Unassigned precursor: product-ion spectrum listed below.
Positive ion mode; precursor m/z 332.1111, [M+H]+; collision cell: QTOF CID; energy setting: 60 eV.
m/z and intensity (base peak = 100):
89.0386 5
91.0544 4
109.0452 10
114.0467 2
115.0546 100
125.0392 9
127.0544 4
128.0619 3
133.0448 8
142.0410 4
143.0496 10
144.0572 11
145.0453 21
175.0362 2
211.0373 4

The [M+H]+ assignment implies a neutral mass of 332.1111 - 1.0073 = 331.1038 Da.
64 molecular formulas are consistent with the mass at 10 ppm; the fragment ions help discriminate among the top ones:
C16H12F3N5 -2.0 ppm, 100%
C15H16F3NO4 +2.1 ppm, 100%
C13H13F4N5O -5.4 ppm, 100%
Equal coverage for C15H16F3NO4 and C16H12F3N5 in the MS/MS; the formula we report is C15H16F3NO4 (+2.1 ppm, RDBE 7).
Peak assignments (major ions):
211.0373 C11H6F3O+, loss of C4H11NO3
144.0572 C10H8O+, loss of C5H9F3NO3
143.0496 C10H7O+, loss of C5H10F3NO3
127.0544 C10H7+, loss of C5H10F3NO4
125.0392 C7H6FO+, loss of C8H11F2NO3
115.0546 C9H7+, loss of C6H10F3NO4
89.0386 C7H5+, loss of C8H12F3NO4
Fragment-to-structure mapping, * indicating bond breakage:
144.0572 *C(=O)C1CC1c1ccccc1*
143.0496 *C(=O)C1CC1c1ccccc1*
115.0546 *c1ccccc1C1CC1*
In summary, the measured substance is C1(O)(CO)CN(C(=O)C2CC2c2ccccc2OC(F)(F)F)C1, of composition C15H16F3NO4.
